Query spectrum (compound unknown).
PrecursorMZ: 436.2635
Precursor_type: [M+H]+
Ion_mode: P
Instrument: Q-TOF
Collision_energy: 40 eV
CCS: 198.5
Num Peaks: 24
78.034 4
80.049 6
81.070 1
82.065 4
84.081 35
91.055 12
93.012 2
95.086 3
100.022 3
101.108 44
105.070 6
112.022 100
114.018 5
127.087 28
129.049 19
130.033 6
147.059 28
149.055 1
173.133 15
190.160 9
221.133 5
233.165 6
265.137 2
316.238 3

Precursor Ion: C23H38N3O3S+
Fragments: 173.133 C13H17+, 147.059 C5H11N2OS+, 129.049 C5H9N2S+, 127.087 C6H11N2O+, 112.022 C5H6NS+, 101.108 C5H13N2+, 91.055 C7H7+, 84.081 C5H10N+
Diagnostic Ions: 84.081 = tetrahydropyridinium (piperidine type)
Formula: C23H37N3O3S
Smiles: CC(C)(C)S(=O)(=O)N1CCC(NC(=O)NCC2(c3ccccc3)CCCCC2)CC1
